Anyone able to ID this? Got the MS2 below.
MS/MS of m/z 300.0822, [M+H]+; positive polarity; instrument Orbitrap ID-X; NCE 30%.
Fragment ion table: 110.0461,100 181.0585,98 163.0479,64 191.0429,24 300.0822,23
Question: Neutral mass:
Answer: 299.0742
Question: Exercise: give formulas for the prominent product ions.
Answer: 163.0479 C6H6F3N2+; 110.0461 C3H4N5+
Question: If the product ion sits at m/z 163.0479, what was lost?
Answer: C4H3N5O
Question: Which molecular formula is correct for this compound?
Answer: C10H8F3N7O
Question: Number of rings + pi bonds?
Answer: 9
Question: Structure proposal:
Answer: FC(F)(F)Cn1ccc(Cc2nc(-c3ncn[nH]3)no2)n1
